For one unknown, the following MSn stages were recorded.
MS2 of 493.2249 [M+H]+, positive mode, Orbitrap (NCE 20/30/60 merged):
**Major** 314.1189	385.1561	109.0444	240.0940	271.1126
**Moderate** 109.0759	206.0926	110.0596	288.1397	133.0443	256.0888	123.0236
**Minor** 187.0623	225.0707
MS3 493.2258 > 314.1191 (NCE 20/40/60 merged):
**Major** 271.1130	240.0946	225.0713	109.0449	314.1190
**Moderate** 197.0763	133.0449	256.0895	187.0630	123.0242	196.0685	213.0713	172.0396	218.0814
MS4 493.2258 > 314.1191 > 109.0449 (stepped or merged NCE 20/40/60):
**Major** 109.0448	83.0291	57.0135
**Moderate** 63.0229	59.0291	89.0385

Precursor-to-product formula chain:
C27H30FN4O4+ -(C9H13N3O)-> C18H17FNO3+ -(C11H11NO3)-> C7H6F+
1. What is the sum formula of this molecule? C27H29FN4O4
2. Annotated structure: COc1cc2c(cc1OC)C(c1ccc(F)cc1)N(C(=O)NC(C)C(=O)NCc1ccccn1)CC2
